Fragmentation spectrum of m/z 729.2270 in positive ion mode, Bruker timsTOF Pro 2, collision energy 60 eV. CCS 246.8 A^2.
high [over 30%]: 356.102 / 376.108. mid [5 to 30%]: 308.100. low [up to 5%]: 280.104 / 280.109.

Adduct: [2M+Na]+
Fragments: 376.108 C16H17F2N3NaO4+, 356.102 C16H16FN3NaO4+
Formula: C16H17F2N3O4
Rdbe: 9
Name: 3-(difluoromethoxy)-4-methoxy-N-({5H,6H,7H-pyrazolo[3,2-b][1,3]oxazin-2-yl}methyl)benzamide
Smiles: COc1ccc(C(=O)NCc2cc3n(n2)CCCO3)cc1OC(F)F
